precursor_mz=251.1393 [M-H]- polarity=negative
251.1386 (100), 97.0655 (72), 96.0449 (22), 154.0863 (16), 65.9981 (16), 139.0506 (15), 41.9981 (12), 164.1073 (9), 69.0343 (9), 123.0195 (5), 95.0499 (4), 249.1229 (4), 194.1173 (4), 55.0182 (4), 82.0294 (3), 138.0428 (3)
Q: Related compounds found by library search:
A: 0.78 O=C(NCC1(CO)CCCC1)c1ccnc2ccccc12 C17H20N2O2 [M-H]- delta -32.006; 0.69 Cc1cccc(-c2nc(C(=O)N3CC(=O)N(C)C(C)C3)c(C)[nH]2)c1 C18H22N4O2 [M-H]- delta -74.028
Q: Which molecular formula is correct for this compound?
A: C13H20N2O3
Q: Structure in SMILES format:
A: Cc1noc(C)c1C(=O)NCC1(CO)CCCC1
Q: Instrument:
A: Orbitrap ID-X, MSn scans merged into one pseudo-MS2
Q: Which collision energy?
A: stepped or merged NCE 20/30/40/60
